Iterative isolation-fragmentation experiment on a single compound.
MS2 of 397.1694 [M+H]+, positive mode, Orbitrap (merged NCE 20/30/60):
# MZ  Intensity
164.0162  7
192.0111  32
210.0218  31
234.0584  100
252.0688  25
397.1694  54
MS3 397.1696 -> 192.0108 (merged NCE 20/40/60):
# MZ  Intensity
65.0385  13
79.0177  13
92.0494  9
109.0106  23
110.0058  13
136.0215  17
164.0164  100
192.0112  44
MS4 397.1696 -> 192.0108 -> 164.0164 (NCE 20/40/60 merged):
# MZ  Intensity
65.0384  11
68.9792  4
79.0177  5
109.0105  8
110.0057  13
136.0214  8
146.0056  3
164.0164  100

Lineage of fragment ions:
C21H25N4O2S+ -(C12H19N3)-> C9H6NO2S+ -(CO)-> C8H6NOS+
FORMULA: C21H24N4O2S
SMILES: c1(C(=O)N2CCN(c3ccccn3)CC2)c(C)sc2ccn(CCC)c(=O)c12
NAME: 2-METHYL-5-PROPYL-3-[4-(PYRIDIN-2-YL)PIPERAZINE-1-CARBONYL]-4H,5H-THIENO[3,2-C]PYRIDIN-4-ONE
